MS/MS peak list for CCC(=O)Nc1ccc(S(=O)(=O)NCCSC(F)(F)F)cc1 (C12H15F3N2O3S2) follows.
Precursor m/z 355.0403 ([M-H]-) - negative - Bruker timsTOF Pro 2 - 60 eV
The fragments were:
- high (30-100%): 100.968 / 118.030 / 147.070
- mid (5-30%): 91.043 / 92.051 / 134.025 / 150.002 / 165.997
- low (0-5%): 148.078 / 195.035
